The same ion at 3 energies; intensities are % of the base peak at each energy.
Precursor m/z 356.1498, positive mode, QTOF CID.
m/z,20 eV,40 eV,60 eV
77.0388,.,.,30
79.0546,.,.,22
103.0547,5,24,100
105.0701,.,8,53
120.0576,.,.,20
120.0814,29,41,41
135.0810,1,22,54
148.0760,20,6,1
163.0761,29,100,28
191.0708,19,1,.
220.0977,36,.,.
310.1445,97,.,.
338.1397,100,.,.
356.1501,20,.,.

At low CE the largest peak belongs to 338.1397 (C20H20NO4+); by high CE, 103.0547 (C8H7+) is largest.
{"adduct": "[M+H]+", "formula": "C20H21NO5", "smiles": "COc1ccc2c(c1)CC(C(=O)NCC(C(=O)O)c1ccccc1)CO2", "name": "3-[(6-methoxy-3,4-dihydro-2H-1-benzopyran-3-yl)formamido]-2-phenylpropanoic acid"}
